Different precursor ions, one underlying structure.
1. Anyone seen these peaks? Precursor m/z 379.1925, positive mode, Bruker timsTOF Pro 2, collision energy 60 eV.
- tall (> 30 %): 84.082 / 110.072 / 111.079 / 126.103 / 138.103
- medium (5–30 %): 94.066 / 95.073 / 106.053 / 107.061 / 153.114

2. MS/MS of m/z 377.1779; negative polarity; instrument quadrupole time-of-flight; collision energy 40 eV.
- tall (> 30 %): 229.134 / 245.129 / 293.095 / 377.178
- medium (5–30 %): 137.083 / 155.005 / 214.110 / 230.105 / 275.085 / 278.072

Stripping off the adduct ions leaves 378.1852 from 379.1925 as [M+H]+, 378.1852 from 377.1779 as [M-H]-.
{"formula": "C17H26N6O2S", "fragments": "from the [M+H]+ precursor, 153.114 C7H13N4+, 138.103 C7H12N3+, 126.103 C6H12N3+, 110.072 C5H8N3+, 84.082 C5H10N+", "smiles": "n1nc(CNc2ccc(S(=O)(=O)N3CCCCC3)cn2)n(C)c1C(C)C"}
